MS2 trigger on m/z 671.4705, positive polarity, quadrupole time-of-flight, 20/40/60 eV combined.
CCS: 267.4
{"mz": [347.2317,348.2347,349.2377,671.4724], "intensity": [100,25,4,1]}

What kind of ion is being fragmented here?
[2M+Na]+
What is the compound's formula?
C18H32N2O3
Formula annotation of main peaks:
347.2317 C18H32N2NaO3+
